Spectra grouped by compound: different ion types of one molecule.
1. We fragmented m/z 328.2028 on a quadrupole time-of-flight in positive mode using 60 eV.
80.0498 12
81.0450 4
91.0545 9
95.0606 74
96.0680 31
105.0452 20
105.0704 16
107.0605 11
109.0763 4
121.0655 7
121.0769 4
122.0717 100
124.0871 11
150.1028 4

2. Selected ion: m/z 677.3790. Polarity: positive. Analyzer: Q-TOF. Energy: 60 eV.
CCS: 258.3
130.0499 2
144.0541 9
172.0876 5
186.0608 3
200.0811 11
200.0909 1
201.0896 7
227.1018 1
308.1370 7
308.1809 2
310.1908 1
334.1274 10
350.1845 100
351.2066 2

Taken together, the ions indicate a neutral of 327.1955 from 328.2028 as [M+H]+, 327.1949 from 677.3790 as [2M+Na]+.
{"formula": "C19H25N3O2", "fragments": "from the [M+H]+ precursor, 122.0717 C6H8N3+; 105.0704 C8H9+; 105.0452 C6H5N2+; 96.0680 C5H8N2+; 95.0606 C5H7N2+", "smiles": "Cc1ccc(C(C)C)c(OC(C)C(=O)N2CCc3[nH]ncc3C2)c1", "name": "2-[5-methyl-2-(propan-2-yl)phenoxy]-1-{1H,4H,5H,6H,7H-pyrazolo[4,3-c]pyridin-5-yl}propan-1-one"}
